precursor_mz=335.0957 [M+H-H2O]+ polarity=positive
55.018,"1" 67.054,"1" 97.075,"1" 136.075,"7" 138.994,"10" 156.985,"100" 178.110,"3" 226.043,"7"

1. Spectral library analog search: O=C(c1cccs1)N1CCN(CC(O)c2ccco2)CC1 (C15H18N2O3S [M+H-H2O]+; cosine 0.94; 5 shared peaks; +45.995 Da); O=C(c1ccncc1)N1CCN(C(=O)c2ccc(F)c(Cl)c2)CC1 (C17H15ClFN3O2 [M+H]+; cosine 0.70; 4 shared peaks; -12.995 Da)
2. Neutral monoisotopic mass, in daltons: 352.0990
3. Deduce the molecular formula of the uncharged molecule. C17H18ClFN2O3
4. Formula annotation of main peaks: 226.043 C11H10ClFNO+; 156.985 C7H3ClFO+; 138.994 C7H4ClO+; 136.075 C8H10NO+
5. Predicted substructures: amide; alcohol; tertiary amine; benzene ring; piperazine; furan; aryl fluoride
6. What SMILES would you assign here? O=C(c1c(F)cccc1Cl)N1CCN(CC(O)c2ccco2)CC1
7. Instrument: Orbitrap ID-X
8. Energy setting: NCE 60
